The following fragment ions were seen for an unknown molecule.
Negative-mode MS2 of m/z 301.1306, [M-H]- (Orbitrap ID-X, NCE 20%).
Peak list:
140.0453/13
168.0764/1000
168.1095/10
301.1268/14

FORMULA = C15H18N4O3
SMILES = CCN(N=Cc1ccc(OC)cc1)c1cc(=O)n(C)c(=O)[nH]1
